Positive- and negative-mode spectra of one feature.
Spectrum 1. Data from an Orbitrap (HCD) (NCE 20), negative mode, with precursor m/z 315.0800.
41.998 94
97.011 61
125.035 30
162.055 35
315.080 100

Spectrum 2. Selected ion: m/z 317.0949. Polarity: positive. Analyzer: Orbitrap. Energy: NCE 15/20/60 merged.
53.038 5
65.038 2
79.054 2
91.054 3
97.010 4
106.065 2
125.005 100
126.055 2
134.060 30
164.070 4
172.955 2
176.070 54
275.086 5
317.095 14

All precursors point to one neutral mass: 316.0873 from 315.0800 as [M-H]-, 316.0876 from 317.0949 as [M+H]+.
formula: C16H16N2O3S
fragments: from the [M+H]+ precursor, 275.086 C14H15N2O2S+, 176.070 C10H10NO2+, 134.060 C8H8NO+, 125.005 C6H5OS+, 53.038 C4H5+
smiles: Cc1csc(C(=O)NCc2ccc(-c3c(C)noc3C)o2)c1
